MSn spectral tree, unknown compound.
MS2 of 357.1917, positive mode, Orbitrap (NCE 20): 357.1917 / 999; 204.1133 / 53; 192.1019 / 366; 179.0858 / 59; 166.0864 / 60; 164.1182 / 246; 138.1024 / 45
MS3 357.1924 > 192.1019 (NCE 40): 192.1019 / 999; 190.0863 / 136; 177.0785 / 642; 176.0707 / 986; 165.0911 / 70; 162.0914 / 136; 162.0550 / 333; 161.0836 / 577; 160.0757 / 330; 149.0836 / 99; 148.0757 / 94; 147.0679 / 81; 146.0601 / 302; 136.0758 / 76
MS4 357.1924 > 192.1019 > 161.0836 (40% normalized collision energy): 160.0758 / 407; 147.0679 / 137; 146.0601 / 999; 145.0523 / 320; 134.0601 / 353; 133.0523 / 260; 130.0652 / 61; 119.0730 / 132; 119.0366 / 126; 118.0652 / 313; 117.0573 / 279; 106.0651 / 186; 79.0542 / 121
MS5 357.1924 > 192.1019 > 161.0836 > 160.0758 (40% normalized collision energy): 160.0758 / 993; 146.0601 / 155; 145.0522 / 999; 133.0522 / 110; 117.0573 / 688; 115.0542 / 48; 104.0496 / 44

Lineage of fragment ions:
C19H25N4O3+ -(C8H11N3O)-> C11H14NO2+ -(CH3O)-> C10H11NO+ -(H)-> C10H10NO+
adduct	[M+H]+
formula	C19H24N4O3
smiles	COc1cc(OC)cc(N2CCC(N(C)c3nc(C)cc(C)n3)C2=O)c1
